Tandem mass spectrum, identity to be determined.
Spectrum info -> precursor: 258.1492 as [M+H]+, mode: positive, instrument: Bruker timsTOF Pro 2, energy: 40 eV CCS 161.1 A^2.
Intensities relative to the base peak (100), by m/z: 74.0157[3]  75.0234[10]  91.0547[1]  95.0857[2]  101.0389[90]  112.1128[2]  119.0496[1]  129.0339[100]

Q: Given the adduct [M+H]+, what is the neutral mass? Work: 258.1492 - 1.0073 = 257.1419 Da.
10 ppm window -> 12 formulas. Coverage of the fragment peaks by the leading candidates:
C7H21FN5O2P +0.9 ppm, 51%
C9H19N7S -1.3 ppm, 57%
C16H19NO2 +1.3 ppm, 100%
C11H20ClN5 +4.7 ppm, 51%
The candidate C16H19NO2 wins on explained fragment intensity; error +1.3 ppm, RDBE 8.
Peak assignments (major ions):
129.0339 C9H5O+, loss of C7H15NO
101.0389 C8H5+, loss of C8H15NO2
75.0234 C6H3+, loss of C10H17NO2
Candidate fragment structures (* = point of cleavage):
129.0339 *C(=O)c1ccc(C#C)cc1
101.0389 *c1ccc(C#C)cc1
75.0234 *c1ccc(*)cc1
Formula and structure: C16H19NO2; C#Cc1ccc(C(=O)N2CCCC2C(O)CC)cc1
